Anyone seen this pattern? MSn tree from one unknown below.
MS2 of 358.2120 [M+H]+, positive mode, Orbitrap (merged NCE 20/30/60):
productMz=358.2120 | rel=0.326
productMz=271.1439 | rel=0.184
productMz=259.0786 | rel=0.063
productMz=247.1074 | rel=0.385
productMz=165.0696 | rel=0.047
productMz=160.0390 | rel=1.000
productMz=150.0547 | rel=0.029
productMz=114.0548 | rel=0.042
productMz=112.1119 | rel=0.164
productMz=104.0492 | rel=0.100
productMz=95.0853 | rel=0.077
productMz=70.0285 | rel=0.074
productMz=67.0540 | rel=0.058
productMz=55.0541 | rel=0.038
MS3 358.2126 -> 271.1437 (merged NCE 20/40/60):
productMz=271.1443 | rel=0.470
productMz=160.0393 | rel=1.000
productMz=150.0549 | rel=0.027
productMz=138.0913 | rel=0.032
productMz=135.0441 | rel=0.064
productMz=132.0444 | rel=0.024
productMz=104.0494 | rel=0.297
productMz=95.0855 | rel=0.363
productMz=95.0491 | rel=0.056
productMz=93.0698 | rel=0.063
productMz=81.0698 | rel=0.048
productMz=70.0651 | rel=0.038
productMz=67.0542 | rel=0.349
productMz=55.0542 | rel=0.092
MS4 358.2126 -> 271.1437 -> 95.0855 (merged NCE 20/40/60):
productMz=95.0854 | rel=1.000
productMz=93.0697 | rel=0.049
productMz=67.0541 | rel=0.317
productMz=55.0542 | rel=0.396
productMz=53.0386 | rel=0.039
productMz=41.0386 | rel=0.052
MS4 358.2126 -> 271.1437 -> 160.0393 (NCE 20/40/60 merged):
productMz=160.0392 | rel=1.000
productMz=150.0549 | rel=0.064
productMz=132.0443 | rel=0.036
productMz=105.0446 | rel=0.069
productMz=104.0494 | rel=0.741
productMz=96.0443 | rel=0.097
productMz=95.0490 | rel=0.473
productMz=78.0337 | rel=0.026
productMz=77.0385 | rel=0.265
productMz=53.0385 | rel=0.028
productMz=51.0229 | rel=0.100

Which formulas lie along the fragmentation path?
C20H28N3O3+ -(C4H9NO)-> C16H19N2O2+ -(C9H8N2O2)-> C7H11+
C20H28N3O3+ -(C4H9NO)-> C16H19N2O2+ -(C7H13N)-> C9H6NO2+
{"formula": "C20H27N3O3", "smiles": "Cc1cc(C(=O)N2CCOCC2)ccc1NC(=O)N1CCC(C2CC2)C1"}
